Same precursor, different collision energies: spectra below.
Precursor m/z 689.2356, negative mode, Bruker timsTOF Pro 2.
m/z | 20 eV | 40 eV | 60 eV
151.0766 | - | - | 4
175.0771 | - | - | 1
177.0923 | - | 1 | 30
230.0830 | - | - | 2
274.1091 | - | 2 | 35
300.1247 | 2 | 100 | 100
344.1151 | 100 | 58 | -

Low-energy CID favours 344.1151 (C18H18NO6-), whereas high-energy CID favours 300.1247 (C17H18NO4-).
{"adduct": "[2M-H]-", "formula": "C18H19NO6", "smiles": "CC(C)(C(=O)NCc1ccc(C(=O)O)o1)c1ccc2c(c1)OCCO2"}
